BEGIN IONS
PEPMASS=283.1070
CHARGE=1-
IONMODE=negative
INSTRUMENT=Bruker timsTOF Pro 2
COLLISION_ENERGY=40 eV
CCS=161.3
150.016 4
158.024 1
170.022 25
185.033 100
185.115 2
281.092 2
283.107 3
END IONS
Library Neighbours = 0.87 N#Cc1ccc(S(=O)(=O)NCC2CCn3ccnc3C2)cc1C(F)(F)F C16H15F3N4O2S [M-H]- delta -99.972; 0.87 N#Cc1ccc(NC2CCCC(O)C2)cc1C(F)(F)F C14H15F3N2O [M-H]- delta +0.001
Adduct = [M-H]-
Neutral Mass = 284.1136
Formula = C14H15F3N2O
Smiles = N#Cc1ccc(NC2CCCCC2O)cc1C(F)(F)F
